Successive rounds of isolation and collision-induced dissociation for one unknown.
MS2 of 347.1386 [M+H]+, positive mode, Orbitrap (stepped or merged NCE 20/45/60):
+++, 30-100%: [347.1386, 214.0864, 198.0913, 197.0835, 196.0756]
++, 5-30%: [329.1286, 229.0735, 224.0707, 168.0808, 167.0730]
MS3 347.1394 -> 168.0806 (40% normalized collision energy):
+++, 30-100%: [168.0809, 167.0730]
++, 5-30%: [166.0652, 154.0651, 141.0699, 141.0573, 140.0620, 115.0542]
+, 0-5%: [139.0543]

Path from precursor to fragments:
C21H19N2O3+ -(C9H9NO3)-> C12H10N+
Formula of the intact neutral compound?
C21H18N2O3
Give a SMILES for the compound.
Cc1cccc(O)c1NC(=O)c1cncc(-c2ccc3c(c2)CCO3)c1
